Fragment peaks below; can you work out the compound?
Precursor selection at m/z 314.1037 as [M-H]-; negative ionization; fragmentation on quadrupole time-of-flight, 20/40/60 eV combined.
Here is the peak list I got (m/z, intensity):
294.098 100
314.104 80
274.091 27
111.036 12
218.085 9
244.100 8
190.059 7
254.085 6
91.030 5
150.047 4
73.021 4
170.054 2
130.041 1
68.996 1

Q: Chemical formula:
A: C13H13F4N5
Q: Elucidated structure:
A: Fc1cccc(NCc2nnc3n2CC(C(F)(F)F)CC3)n1
